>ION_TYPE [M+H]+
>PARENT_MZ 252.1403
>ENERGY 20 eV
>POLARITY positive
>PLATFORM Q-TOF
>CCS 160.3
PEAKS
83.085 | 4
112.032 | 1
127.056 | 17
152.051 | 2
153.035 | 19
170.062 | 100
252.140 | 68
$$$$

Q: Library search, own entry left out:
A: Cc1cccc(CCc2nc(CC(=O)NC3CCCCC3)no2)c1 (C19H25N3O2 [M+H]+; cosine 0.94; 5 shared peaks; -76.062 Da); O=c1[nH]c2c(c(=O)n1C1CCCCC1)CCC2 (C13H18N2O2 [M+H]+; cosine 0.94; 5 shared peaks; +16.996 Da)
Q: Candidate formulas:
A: C7H18FN7S (+0.7 ppm), C11H19F2NO3 (-1.1 ppm), C14H18FNO2 (+3.5 ppm), C9H19ClFN5 (+6.9 ppm), C7H15F2N7O (+9.6 ppm); 8 CHNOPSFCl formulas within 10 ppm
Q: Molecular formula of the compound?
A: C14H18FNO2
Q: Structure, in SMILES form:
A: COc1ccc(C(=O)NC2CCCCC2)cc1F
